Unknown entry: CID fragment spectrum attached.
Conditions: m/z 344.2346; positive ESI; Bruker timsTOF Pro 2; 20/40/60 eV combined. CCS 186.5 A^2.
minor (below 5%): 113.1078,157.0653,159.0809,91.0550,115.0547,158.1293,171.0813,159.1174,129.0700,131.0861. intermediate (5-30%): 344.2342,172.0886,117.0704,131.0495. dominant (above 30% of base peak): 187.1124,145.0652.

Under [M+H]+, neutral M equals 344.2346 - 1.0073 = 343.2273 Da.
Exam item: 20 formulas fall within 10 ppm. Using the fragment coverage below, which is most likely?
C11H31FN7O2P +3.6 ppm, 62%
C20H29N3O2 +3.9 ppm, 98%
C10H27F2N9O2 +5.1 ppm, 64%
C15H30ClN7 +6.4 ppm, 58%
C12H28F3N7O -10.0 ppm, 59%
Preferred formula C20H29N3O2 -- +3.9 ppm, RDBE 8, strongest fragment support.
Key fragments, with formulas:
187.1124 C13H15O+, loss of C7H15N3O
145.0652 C10H9O+, loss of C10H21N3O
131.0495 C9H7O+, loss of C11H23N3O
117.0704 C9H9+, loss of C11H21N3O2
115.0547 C9H7+, loss of C11H23N3O2
113.1078 C6H13N2+, loss of C14H17NO2
91.0550 C7H7+, loss of C13H23N3O2
Proposed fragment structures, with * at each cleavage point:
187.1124 *C(c1oc2ccccc2c1C)C(C)C
145.0652 *C(*)c1oc2ccccc2c1C
131.0495 *c1oc2ccccc2c1C
113.1078 *CN1CCN(C)CC1
Name: N-[2-methyl-1-(3-methyl-1-benzofuran-2-yl)propyl]-2-(4-methylpiperazin-1-yl)acetamide; Formula: C20H29N3O2; SMILES: C1CN(CC(=O)NC(c2oc3ccccc3c2C)C(C)C)CCN1C
Some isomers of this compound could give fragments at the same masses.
